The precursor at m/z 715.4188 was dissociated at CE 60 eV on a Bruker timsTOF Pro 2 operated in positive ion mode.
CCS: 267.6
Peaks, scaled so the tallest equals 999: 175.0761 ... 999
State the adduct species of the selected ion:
[2M+H]+
Neutral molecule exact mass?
357.2052
Identify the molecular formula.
C20H27N3O3
Annotated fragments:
175.0761 C11H11O2+
Structure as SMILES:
COc1ccc(C(=O)N2CCC3C(C2)NC(=O)N3C(C)C)cc1C1CC1
